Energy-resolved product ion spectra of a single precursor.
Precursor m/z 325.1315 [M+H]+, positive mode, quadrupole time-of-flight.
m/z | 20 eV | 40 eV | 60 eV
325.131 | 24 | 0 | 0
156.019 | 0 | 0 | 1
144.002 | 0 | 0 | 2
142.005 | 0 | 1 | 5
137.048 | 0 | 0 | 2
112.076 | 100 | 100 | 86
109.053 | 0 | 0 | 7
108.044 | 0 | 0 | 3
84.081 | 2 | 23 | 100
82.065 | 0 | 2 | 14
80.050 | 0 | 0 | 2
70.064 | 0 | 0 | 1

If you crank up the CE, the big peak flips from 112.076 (C6H10NO+) to 84.081 (C5H10N+).
Which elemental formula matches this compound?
C16H21ClN2O3
Annotated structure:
CC(C)Oc1ccc(NC(=O)C2CCCC(=O)N2C)c(Cl)c1
